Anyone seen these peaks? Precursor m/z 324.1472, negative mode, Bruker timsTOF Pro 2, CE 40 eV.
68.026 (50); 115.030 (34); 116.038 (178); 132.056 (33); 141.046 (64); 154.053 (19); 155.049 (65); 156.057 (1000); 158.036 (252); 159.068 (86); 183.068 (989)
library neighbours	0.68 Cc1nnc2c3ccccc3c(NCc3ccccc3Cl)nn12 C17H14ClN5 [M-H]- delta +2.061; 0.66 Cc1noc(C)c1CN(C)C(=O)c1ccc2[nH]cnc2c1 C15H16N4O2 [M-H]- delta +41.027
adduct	[M-H]-
formula	C17H19N5O2
fragments	159.068 C8H7N4-, 141.046 C9H5N2-, 68.026 C2H2N3-
groups	amide, benzene ring
smiles	CCC(CC)c1cc(C(=O)Nc2cccc(-n3cnnc3)c2)on1
